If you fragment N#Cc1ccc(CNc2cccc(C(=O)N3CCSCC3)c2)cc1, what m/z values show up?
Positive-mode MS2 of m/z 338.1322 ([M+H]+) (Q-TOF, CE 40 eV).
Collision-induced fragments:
"No.","质荷比","相对强度","归属"
"1","104.0497","2","C7H6N+"
"2","116.0497","100","C8H6N+"
"3","166.0656","2",""
"4","180.0813","9","C13H10N+"
"5","181.0794","2","C9H13N2S+"
"6","190.0657","16","C14H8N+"
"7","192.0690","17","C13H8N2+"
"8","205.0769","2","C14H9N2+"
"9","206.0843","5","C14H10N2+"
"10","207.0923","54","C14H11N2+"
"11","225.1026","2","C14H13N2O+"
"12","235.0873","42","C15H11N2O+"
